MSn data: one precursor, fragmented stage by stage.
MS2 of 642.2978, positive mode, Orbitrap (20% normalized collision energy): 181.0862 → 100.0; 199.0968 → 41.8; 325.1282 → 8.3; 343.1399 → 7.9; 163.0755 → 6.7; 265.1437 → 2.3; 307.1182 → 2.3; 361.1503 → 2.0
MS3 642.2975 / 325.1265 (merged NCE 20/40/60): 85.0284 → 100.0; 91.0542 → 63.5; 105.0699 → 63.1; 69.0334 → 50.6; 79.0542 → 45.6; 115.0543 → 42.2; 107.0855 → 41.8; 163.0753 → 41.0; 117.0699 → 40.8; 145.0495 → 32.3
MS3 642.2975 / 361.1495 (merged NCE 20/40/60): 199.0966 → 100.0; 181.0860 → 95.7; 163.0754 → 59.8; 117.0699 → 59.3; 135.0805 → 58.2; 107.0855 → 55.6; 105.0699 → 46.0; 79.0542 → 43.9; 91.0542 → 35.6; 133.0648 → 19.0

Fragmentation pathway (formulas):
C27H48NO16+, minus C11H27NO9 gives C16H21O7+
C27H48NO16+, minus C11H23NO7 gives C16H25O9+
ADDUCT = [M+NH4]+
FORMULA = C27H44O16
CLASS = Prenol lipids / Terpene glycosides
NP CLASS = Terpenoids > Monoterpenoids > Iridoids monoterpenoids
NAME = Kanokoside D
SMILES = CC(C)CC(=O)OC1OC=C(COC2OC(COC3OC(CO)C(O)C(O)C3O)C(O)C(O)C2O)C2CC(O)C(CO)C12
